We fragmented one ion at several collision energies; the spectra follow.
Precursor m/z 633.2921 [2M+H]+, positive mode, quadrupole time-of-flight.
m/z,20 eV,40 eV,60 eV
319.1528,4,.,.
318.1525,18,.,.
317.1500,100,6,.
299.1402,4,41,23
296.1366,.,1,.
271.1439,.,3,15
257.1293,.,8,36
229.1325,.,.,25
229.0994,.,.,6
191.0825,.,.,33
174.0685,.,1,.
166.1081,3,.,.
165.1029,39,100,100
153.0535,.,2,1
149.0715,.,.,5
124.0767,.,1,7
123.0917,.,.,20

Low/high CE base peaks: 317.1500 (C17H21N2O4+) / 165.1029 (C9H13N2O+).
{"formula": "C17H20N2O4", "smiles": "OC(=O)C1CC=CCC1C(=O)Nc1ccc(C)c(NC(C)=O)c1"}
